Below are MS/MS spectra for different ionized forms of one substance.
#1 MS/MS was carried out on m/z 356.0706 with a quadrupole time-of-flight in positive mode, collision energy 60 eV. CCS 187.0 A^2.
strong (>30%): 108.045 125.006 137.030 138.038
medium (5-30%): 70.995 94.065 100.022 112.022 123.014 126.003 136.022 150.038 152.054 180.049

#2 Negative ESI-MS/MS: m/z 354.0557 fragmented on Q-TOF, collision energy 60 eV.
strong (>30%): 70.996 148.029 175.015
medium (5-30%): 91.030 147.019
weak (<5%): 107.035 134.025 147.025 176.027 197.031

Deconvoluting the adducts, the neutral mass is 355.0633 from 356.0706 as [M+H]+; 355.0630 from 354.0557 as [M-H]-.
Molecular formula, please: C17H13N3O4S
Assign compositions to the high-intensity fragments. from the [M+H]+ precursor, 152.054 C8H10NS+, 138.038 C7H8NS+, 137.030 C7H7NS+, 136.022 C7H6NS+, 108.045 C6H6NO+
Identify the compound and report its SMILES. Cc1ccc(-c2nc(C)c(C(=O)Nc3ccc4oc(=O)[nH]c4c3)s2)o1
